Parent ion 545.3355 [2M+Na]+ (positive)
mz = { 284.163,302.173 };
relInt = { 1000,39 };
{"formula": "C16H23NO2", "fragments": "284.163 C16H23NNaO2+", "instrument": "Bruker timsTOF Pro 2", "collision_energy": "20 eV", "ccs": "259.3"}
